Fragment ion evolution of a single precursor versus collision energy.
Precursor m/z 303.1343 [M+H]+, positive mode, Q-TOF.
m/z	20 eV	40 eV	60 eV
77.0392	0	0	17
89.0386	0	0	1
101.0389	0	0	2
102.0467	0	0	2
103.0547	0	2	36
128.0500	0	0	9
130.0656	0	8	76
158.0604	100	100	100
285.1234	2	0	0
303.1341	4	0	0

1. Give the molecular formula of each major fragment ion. 158.0604 C10H8NO+; 130.0656 C9H8N+; 77.0392 C6H5+
2. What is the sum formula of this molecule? C16H18N2O4
3. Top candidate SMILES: n1(C)cc(C(=O)N2CCOCC2CC(=O)O)c2ccccc21
